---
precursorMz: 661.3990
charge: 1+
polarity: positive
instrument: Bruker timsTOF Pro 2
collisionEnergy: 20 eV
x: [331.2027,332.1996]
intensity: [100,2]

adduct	[2M+H]+
formula	C19H26N2O3
precursor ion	C38H53N4O6+
fragments	331.2027 C19H27N2O3+
